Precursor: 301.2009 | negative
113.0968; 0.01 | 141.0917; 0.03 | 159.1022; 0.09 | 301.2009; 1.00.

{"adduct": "[M-H]-", "candidate_formulas": "C17H31FOS (+0.7 ppm), C10H23FN10 (-3.1 ppm), C16H30O5 (-3.8 ppm), C20H30S (+4.5 ppm); 5 CHNOPSFCl formulas within 5 ppm", "formula": "C16H30O5", "precursor_ion": "C16H29O5-", "class": "Lipids and lipid-like molecules > Fatty Acyls > Fatty acids and conjugates", "smiles": "CC(C)(CCCCOCCCCC(C)(C)C(=O)O)C(=O)O", "name": "Gemcabene", "instrument": "Orbitrap ID-X", "collision_energy": "NCE 20/45/60 merged"}
